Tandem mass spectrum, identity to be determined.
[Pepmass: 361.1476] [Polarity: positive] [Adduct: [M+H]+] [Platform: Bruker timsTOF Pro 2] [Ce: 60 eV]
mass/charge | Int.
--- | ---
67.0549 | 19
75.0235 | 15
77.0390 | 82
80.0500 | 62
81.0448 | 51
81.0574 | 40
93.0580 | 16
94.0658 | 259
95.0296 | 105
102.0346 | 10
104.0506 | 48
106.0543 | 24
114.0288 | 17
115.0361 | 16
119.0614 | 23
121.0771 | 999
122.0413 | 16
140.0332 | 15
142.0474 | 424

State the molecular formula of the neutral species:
C18H18F2N4O2
Top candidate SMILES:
C1(NC(=O)C2CC(=O)N(c3ccc(F)cc3F)C2)CCc2[nH]ncc2C1
What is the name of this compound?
1-(2,4-difluorophenyl)-5-oxo-N-(4,5,6,7-tetrahydro-1H-indazol-5-yl)pyrrolidine-3-carboxamide
